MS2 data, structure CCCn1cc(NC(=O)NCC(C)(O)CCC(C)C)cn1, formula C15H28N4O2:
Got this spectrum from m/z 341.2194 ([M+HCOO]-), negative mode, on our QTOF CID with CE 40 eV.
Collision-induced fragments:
large (30-100%) at m/z 81.0319 / 124.0893 [C6H10N3-] / 170.1172 [C9H16NO2-].
medium (5-30%) at m/z 81.0347 [C5H5O-].
